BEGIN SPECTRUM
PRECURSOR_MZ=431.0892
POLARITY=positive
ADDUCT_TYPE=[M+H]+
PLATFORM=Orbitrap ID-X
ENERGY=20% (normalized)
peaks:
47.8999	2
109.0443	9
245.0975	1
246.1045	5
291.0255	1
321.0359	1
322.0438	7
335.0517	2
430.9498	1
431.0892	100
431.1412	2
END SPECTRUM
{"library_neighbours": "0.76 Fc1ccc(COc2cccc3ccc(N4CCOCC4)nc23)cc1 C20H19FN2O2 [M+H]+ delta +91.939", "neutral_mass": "430.0821", "formula": "C21H19FN2O3S2", "rdbe": "13", "smiles": "COc1ccc(-n2c(SCc3ccccc3F)nc3c(c2=O)SCC3)cc1OC"}
